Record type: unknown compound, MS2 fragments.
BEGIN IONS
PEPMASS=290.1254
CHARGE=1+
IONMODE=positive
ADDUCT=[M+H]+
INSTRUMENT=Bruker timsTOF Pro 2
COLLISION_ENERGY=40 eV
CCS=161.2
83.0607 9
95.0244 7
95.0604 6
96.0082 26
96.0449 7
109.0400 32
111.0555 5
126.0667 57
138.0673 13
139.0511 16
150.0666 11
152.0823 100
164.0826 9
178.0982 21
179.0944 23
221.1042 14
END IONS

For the [M+H]+ case the neutral comes to 290.1254 - 1.0073 = 289.1181 Da.
The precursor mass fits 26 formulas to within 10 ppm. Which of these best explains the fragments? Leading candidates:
C10H16FN5O4 -1.8 ppm, 96%
C13H15N5O3 +2.2 ppm, 100%
C11H20N3O4P -3.5 ppm, 100%
C8H16ClN9O +5.2 ppm, 100%
C10H19N5O3S -9.5 ppm, 96%
Equal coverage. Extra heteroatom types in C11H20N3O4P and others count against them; C13H15N5O3 stands (+2.2 ppm, RDBE 9).
Going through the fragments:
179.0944 C8H11N4O+, loss of C5H5NO2
178.0982 C9H12N3O+, loss of C4H4N2O2
152.0823 C7H10N3O+, loss of C6H6N2O2
139.0511 C6H7N2O2+, loss of C7H9N3O
126.0667 C5H8N3O+, loss of C8H8N2O2
109.0400 C5H5N2O+, loss of C8H11N3O2
96.0082 C4H2NO2+, loss of C9H14N4O
Structure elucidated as COc1ccnc(N2CCN(C(=O)c3ccon3)CC2)n1; its formula is C13H15N5O3.
